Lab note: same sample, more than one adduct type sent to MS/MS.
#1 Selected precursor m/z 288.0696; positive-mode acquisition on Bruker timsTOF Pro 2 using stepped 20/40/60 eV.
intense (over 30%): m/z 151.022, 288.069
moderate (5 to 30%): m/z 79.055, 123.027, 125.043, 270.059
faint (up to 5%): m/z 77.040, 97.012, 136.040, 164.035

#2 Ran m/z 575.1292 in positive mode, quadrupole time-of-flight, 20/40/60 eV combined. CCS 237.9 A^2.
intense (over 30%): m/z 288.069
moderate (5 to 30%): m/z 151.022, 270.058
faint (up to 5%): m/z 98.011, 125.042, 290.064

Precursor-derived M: 287.0623 from 288.0696 as [M+H]+; 287.0610 from 575.1292 as [2M+H]+.
Write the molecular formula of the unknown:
C15H13NO3S
Fragment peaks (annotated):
from the [2M+H]+ precursor, 288.069 C15H14NO3S+, 270.058 C15H12NO2S+, 151.022 C8H7OS+
Assigned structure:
O=C(O)c1cccc(NC(=O)c2cc3c(s2)CCC3)c1
Common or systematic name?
3-{4H,5H,6H-cyclopenta[b]thiophene-2-amido}benzoic acid
